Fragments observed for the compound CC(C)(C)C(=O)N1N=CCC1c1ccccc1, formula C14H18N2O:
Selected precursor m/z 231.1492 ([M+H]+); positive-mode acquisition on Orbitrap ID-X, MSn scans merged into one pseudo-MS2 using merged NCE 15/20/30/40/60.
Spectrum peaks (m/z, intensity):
tall [> 30 %]: 57.0697 [C4H9+], 115.0541 [C9H7+], 231.1496 [C14H19N2O+]
medium [5–30 %]: 63.0229, 65.0386 [C5H5+], 89.0386 [C7H5+], 103.0541 [C8H7+], 130.0651 [C9H8N+]
short [≤ 5 %]: 41.0385 [C3H5+], 51.0230 [C4H3+], 69.0445 [C3H5N2+], 77.0385 [C6H5+], 95.0491 [C6H7O+], 127.0864 [C6H11N2O+], 147.0915 [C9H11N2+]
